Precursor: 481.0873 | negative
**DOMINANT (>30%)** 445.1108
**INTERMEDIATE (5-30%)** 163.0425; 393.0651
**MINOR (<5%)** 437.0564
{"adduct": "[M+Cl]-", "candidate_formulas": "C21H23ClN4O3S (-0.1 ppm), C21H29Cl2O4P (-0.3 ppm), C14H22F4N6O2S2 (-0.6 ppm), C16H31O8PS2 (-4.3 ppm), C16H25F3N2O5S2 (+4.9 ppm); 159 CHNOPSFCl formulas within 5 ppm", "formula": "C21H23ClN4O3S", "smiles": "O=c1c2ccccc2c(CNS(=O)(=O)c2cccc(Cl)c2)nn1CCN1CCCC1", "instrument": "Orbitrap ID-X", "collision_energy": "NCE 20"}
